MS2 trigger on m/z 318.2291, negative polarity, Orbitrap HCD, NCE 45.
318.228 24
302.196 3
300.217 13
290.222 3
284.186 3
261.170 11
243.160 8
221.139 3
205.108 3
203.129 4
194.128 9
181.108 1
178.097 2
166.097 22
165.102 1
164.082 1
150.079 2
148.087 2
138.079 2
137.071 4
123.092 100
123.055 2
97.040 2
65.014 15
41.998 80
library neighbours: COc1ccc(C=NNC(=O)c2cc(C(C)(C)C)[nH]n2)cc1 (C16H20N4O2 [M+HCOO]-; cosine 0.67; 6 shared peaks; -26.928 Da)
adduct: [M-H]-
formula: C17H29N5O
fragments: 166.097 C8H12N3O-; 123.092 C7H11N2-; 41.998 CNO-
smiles: CC1(C)CC(=NNC(=O)c2cc(C(C)(C)C)[nH]n2)CC(C)(C)N1
